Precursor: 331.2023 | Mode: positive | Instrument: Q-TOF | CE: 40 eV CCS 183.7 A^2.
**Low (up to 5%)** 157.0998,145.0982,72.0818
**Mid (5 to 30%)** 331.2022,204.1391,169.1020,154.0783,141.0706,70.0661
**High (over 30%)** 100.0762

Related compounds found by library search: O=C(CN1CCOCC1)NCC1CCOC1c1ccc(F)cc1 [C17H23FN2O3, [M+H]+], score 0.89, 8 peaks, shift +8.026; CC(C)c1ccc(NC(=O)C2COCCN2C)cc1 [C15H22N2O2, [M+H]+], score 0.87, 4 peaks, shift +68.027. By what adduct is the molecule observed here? [M+H]+. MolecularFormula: C19H26N2O3. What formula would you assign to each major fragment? 204.1391 C13H18NO+, 169.1020 C13H13+, 141.0706 C11H9+, 100.0762 C5H10NO+, 70.0661 C4H8N+. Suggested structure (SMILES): CN1CCOC(C(=O)N2CCC3(CC2)OCCc2ccccc23)C1.
